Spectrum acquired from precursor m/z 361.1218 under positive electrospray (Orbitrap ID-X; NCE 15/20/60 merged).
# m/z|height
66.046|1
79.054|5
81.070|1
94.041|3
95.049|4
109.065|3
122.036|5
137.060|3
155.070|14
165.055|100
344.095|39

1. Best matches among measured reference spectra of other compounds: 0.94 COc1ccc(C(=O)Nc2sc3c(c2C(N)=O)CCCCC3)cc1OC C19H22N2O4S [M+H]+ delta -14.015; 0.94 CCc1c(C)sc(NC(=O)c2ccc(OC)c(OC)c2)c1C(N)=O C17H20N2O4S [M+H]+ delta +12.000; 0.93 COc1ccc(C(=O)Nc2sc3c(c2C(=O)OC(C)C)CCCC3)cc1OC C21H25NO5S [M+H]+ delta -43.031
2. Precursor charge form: [M+H]+
3. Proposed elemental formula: C18H20N2O4S
4. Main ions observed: 344.095 C18H18NO4S+, 165.055 C9H9O3+, 137.060 C8H9O2+, 122.036 C7H6O2+, 109.065 C7H9O+, 95.049 C6H7O+, 79.054 C6H7+
5. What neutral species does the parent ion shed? H3N (ammonia) to 344.095
6. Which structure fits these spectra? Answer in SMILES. COc1ccc(C(=O)Nc2sc3c(c2C(N)=O)CCCC3)cc1OC
